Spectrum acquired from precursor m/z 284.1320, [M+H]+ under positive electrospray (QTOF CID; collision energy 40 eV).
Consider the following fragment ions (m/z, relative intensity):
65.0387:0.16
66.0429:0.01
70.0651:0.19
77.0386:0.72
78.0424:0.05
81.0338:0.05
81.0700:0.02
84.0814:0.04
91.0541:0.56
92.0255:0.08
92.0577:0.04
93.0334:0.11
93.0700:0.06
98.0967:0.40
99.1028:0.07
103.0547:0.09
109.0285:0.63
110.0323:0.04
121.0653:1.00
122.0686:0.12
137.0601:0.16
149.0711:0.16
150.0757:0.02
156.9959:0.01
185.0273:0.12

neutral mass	283.1242
precursor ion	C14H22NO3S+
fragments	121.0653 C8H9O+, 91.0541 C7H7+, 77.0386 C6H5+
diagnostic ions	77.0386 = phenyl
formula	C14H21NO3S
rdbe	5
groups	sulfonamide; benzene ring
smiles	CCOc1ccc(S(=O)(=O)N2CCCCCC2)cc1
